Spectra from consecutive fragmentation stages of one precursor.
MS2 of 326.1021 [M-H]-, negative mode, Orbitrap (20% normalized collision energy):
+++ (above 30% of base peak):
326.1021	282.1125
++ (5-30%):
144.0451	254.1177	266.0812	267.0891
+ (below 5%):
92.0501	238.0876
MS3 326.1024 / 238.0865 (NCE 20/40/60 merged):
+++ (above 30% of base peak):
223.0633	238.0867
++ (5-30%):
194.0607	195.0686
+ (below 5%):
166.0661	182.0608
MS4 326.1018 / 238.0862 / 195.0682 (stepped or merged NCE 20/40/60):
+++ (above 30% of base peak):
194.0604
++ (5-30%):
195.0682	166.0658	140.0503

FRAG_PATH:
C18H16NO5-, minus C3H4O3 gives C15H12NO2-, minus C2H3O gives C13H9NO-
1. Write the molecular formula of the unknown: C18H17NO5
2. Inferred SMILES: COc1ccc(C=CC(=O)Nc2ccccc2C(=O)O)cc1OC
3. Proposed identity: tranilast
